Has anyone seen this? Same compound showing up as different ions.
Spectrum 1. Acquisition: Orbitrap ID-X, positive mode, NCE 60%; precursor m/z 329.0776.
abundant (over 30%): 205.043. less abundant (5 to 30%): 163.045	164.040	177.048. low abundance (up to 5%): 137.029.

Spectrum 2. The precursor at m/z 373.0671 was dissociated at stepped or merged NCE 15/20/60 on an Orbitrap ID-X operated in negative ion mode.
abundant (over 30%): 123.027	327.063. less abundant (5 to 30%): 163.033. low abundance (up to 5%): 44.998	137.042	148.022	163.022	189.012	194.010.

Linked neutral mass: 328.0703 from 329.0776 as [M+H]+; 328.0689 from 373.0671 as [M+HCOO]-
Assigned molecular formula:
C17H16N2OS2
Identify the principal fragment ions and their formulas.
from the [M+HCOO]- precursor, 327.063 C17H15N2OS2-; 189.012 C9H5N2OS-; 163.033 C8H7N2S-; 137.042 C8H9S-; 123.027 C7H7S-
Resolved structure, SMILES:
Cc1ccc(SCC(=O)Nc2ccc3nc(C)sc3c2)cc1
